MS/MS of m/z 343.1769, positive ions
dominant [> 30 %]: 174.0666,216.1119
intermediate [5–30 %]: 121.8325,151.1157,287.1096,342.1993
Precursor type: [M+H]+
Which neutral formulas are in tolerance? C17H30Cl2F2 (+1.1 ppm), C18H22N4O3 (+1.3 ppm), C16H27N2O4P (-3.6 ppm), C18H22F4N2 (-6.7 ppm), C11H27FN6OS2 (+7.1 ppm); 49 CHNOPSFCl formulas within 10 ppm
Top-ranked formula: C18H22N4O3
Which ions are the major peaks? 216.1119 C12H14N3O+; 174.0666 C9H8N3O+
Count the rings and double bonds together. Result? 10
Output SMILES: CCc1nocc1CN(C)C(=O)c1ccc2[nH]c(=O)n(C(C)C)c2c1
Instrument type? Bruker timsTOF Pro 2
Collision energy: 40 eV
Collision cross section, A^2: 263.9
